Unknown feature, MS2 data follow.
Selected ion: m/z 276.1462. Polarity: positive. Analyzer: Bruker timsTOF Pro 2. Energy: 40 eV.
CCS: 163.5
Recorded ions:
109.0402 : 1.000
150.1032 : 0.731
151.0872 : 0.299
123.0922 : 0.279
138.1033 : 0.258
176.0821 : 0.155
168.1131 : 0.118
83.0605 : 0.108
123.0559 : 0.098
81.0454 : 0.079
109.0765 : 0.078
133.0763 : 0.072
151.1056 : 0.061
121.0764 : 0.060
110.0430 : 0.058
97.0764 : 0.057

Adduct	[M+H]+
Neutral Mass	275.1382
Precursor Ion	C13H18N5O2+
Fragments	176.0821 C9H10N3O+, 168.1131 C8H14N3O+, 151.0872 C8H11N2O+, 150.1032 C8H12N3+, 138.1033 C7H12N3+, 123.0922 C7H11N2+, 109.0402 C5H5N2O+, 83.0605 C4H7N2+
Formula	C13H17N5O2
Rdbe	8
Groups	amide; imidazole
Smiles	Cc1nc(C(=O)NC2CCOC2c2nccn2C)c[nH]1
